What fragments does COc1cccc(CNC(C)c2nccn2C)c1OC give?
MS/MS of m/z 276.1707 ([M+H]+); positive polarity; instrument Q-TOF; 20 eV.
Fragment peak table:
dominant, 30-100%: 109.0766 [C6H9N2+] / 151.0760 [C9H11O2+] | intermediate, 5-30%: 83.0613 [C4H7N2+] / 136.0526 / 194.1184 [C11H16NO2+] | minor, 0-5%: 276.1717 [C15H22N3O2+]
CCS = 158.2
